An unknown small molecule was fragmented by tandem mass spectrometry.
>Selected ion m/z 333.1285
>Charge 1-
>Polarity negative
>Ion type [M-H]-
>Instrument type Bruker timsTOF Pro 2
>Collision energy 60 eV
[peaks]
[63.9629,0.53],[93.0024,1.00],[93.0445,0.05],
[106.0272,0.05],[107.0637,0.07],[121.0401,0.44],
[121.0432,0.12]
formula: C17H22N2O3S
smiles: CCS(=O)(=O)Nc1ccc(NC(C)c2ccccc2)cc1OC
